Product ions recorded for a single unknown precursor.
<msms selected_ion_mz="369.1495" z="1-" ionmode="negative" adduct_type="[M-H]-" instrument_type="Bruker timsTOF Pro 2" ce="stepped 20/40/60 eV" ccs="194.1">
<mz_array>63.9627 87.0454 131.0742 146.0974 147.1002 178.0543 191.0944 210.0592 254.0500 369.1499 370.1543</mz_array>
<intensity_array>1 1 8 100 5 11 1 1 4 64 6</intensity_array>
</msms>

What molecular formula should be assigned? C17H26N2O5S. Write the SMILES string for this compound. CCC(Cc1ccc(NS(=O)(=O)N2CCC(OC)CC2)cc1)C(=O)O.
